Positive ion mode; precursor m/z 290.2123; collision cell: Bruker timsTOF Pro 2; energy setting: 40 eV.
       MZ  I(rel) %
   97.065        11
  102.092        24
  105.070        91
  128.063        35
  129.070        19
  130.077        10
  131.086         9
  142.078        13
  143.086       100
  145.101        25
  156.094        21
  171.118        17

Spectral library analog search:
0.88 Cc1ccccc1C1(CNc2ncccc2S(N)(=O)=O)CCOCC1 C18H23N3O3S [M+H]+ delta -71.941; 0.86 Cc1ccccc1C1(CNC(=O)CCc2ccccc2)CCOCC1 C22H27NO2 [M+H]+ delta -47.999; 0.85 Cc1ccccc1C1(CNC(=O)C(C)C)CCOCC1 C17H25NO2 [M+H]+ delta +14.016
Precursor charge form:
[M+H]+
Which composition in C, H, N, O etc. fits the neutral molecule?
C18H27NO2
Which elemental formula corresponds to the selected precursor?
C18H28NO2+
Molecular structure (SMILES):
N(CC1(c2ccccc2C)CCOCC1)C(=O)CC(C)C
